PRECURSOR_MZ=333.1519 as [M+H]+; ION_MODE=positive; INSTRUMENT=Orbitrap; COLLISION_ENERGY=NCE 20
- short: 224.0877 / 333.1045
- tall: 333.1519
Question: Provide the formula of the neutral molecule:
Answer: C17H18F2N4O
Question: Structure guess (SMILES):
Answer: Cc1cc(NC2CCN(C(=O)c3c(F)cccc3F)CC2)ncn1
